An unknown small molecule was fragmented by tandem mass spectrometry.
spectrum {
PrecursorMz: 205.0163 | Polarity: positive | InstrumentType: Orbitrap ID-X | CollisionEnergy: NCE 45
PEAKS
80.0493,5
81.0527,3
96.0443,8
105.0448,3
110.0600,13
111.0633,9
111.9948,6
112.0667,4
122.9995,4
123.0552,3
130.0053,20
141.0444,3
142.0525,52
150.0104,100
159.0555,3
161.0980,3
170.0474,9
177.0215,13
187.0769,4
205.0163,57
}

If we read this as [M+H-H2O]+, the neutral should be 205.0163 + 17.0033 = 222.0196 Da.
The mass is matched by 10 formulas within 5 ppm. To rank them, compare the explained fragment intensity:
C10H7ClN2O2 -0.1 ppm, 84%
C9H7N2O3P +0.7 ppm, 81%
C6H8FN2O4P -4.4 ppm, 18%
C7H10O6S -1.0 ppm, 5%
C5H4F2N4O4 -2.1 ppm, 5%
m/z 170.0474 is explained by C10H7ClN2O2 as C10H6N2O+; no subformula of C9H7N2O3P matches it.
Best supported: C10H7ClN2O2, mass error -0.1 ppm, RDBE 8.
Reading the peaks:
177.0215 C9H6ClN2+, loss of carbon monoxide (CO)
170.0474 C10H6N2O+, loss of a chlorine radical (Cl)
142.0525 C9H6N2+, loss of CClO
141.0444 C9H5N2+, loss of CHClO
111.9948 C5H3ClN+, loss of C5H3NO
96.0443 C5H6NO+, loss of C5ClN
80.0493 C5H6N+, loss of C5ClNO
Here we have 1-(3-chloropyridin-2-yl)-1H-pyrrole-2-carboxylic acid, C10H7ClN2O2, whose SMILES is C(=O)(O)c1cccn1-c1ncccc1Cl.
